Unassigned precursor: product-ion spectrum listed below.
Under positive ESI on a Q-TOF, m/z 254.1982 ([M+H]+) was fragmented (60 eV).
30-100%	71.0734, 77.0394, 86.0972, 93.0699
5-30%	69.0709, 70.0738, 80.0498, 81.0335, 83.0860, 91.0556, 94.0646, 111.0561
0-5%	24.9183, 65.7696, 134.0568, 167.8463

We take [M+H]+, so the intact neutral weighs 254.1982 - 1.0073 = 253.1909 Da.
Mass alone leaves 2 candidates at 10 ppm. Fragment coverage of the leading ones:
C9H24FN5O2 -1.9 ppm, 56%
C12H23N5O +2.6 ppm, 93%
C12H23N5O explains the most fragment signal, so it is taken as the formula (+2.6 ppm, 4 rings plus double bonds).
With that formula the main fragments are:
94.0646 C6H8N+, loss of C6H16N4O
86.0972 C5H12N+, loss of C7H12N4O
81.0335 C5H5O+, loss of C7H19N5
80.0498 C5H6N+, loss of C7H18N4O
71.0734 C4H9N+, loss of C8H15N4O
69.0709 C5H9+, loss of C7H15N5O
In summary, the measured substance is n1nc(C(C)(C)C)n(CC(=O)NC(C)C(C)C)n1, of composition C12H23N5O.
